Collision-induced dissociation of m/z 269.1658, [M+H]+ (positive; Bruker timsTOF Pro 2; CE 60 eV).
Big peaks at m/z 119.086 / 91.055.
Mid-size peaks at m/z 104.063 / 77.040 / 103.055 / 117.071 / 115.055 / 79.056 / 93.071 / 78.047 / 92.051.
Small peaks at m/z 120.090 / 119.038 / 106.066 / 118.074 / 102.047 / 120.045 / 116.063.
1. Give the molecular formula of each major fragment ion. 119.086 C9H11+, 104.063 C8H8+, 91.055 C7H7+
2. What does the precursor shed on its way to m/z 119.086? C8H10N2O
3. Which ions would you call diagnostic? 91.055 = benzyl/tropylium, 77.040 = phenyl
4. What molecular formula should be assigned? C17H20N2O
5. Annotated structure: CNC(=O)c1ccc(NCc2ccc(C)c(C)c2)cc1
